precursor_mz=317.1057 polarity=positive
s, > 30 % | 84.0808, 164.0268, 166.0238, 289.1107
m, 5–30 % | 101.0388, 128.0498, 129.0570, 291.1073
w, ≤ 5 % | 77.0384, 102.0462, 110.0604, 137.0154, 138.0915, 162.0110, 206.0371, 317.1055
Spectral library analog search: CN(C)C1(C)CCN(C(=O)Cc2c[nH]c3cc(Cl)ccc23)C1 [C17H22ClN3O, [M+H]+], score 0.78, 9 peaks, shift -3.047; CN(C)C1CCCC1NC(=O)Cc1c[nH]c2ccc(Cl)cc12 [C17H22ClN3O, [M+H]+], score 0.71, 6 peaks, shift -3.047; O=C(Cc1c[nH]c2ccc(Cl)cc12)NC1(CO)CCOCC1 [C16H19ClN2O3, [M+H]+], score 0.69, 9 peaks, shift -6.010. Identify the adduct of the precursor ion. [M+H-NH3]+. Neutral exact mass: 333.1244. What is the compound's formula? C17H20ClN3O2. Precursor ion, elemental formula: C17H18ClN2O2+. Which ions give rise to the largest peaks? 289.1107 C16H18ClN2O+, 164.0268 C9H7ClN+, 129.0570 C9H7N+, 128.0498 C9H6N+, 84.0808 C5H10N+. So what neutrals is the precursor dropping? CO (carbon monoxide) to 289.1107. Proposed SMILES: NC(=O)C1CCCCN1C(=O)CCn1ccc2cc(Cl)ccc21. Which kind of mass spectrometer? Bruker timsTOF Pro 2. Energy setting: stepped 20/40/60 eV. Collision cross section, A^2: 164.9.
